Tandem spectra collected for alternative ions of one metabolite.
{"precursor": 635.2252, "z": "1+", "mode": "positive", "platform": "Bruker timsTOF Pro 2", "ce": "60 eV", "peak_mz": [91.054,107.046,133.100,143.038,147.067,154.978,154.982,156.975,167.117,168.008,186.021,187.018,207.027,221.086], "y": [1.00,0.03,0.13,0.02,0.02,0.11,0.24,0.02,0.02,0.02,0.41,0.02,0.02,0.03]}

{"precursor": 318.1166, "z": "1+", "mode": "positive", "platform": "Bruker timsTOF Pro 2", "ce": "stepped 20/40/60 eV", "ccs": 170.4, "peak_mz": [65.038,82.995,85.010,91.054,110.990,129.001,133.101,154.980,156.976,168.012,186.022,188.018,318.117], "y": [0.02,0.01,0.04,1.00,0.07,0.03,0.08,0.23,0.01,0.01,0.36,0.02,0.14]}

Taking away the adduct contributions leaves 317.1090 from 635.2252 as [2M+H]+; 317.1093 from 318.1166 as [M+H]+.
formula: C17H19NO3S
fragments: from the [M+H]+ precursor, 186.022 C7H8NO3S+, 154.980 C6H3O3S+, 133.101 C10H13+, 110.990 C5H3OS+, 91.054 C7H7+
smiles: CCC(Cc1ccccc1)N(C)C(=O)c1ccc(C(=O)O)s1
